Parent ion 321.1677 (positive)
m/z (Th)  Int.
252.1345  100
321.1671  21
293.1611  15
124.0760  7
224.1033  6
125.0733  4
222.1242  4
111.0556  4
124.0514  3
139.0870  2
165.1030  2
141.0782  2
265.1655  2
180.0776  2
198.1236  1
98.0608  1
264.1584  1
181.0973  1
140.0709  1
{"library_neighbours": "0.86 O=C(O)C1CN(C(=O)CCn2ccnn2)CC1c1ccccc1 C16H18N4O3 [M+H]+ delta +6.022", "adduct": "[M+H]+", "neutral_mass": "320.1597", "formula": "C14H20N6O3", "fragments": "252.1345 C12H18N3O3+, 224.1033 C10H14N3O3+, 124.0760 C7H10NO+", "rdbe": "8", "smiles": "CCn1cc(OC2CN(C(=O)CCn3ccnn3)CC2O)cn1", "instrument": "Bruker timsTOF Pro 2", "collision_energy": "20 eV", "ccs": "166.2"}
